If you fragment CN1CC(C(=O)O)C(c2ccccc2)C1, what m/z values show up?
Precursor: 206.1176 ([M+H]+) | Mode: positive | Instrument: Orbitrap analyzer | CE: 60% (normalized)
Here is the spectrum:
42.0337 | 10.3 C2H4N+
44.0493 | 97.3 C2H6N+
55.0176 | 8.9 C3H3O+
91.0540 | 48.9 C7H7+
103.0539 | 8.9 C8H7+
115.0541 | 54.3 C9H7+
117.0697 | 100.0 C9H9+
127.0541 | 13.8 C10H7+
128.0619 | 16.9 C10H8+
129.0697 | 19.3 C10H9+
145.0648 | 92.8 C10H9O+
